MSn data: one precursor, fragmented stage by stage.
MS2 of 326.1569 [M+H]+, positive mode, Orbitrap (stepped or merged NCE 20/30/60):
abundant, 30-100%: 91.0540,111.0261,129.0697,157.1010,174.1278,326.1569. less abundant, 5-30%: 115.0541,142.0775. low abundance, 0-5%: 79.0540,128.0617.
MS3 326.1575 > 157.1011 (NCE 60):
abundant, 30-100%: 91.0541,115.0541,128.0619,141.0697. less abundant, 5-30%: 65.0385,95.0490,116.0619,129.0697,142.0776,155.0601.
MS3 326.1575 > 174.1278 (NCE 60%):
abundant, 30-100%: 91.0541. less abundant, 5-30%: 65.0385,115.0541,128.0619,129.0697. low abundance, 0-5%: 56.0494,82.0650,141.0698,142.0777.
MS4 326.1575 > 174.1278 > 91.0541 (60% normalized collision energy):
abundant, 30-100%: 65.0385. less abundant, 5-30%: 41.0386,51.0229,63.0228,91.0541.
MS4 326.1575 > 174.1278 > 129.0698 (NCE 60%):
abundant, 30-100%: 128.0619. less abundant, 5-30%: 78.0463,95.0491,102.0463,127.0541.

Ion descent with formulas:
C20H24NOS+ -(C8H11NOS)-> C12H13+
C20H24NOS+ -(C8H8OS)-> C12H16N+ -(C5H9N)-> C7H7+
C20H24NOS+ -(C8H8OS)-> C12H16N+ -(C2H7N)-> C10H9+
1. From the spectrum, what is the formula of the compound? C20H23NOS
2. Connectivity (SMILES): Cc1ccsc1CCC(=O)N1CC2(CC(c3ccccc3)C2)C1
